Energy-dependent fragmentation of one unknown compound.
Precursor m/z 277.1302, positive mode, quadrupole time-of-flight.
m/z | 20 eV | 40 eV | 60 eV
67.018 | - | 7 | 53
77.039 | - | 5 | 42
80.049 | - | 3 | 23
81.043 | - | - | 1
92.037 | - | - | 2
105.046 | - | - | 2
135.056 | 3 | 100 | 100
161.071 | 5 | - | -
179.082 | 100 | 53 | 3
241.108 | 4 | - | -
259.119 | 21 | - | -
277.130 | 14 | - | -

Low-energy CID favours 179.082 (C9H11N2O2+), whereas high-energy CID favours 135.056 (C7H7N2O+).
{"adduct": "[M+H]+", "fragments": "259.119 C13H15N4O2+, 179.082 C9H11N2O2+, 135.056 C7H7N2O+, 67.018 C4H3O+", "formula": "C13H16N4O3", "smiles": "n1occc1CNC(=O)c1n[nH]c2c1CC(C)OC2C"}
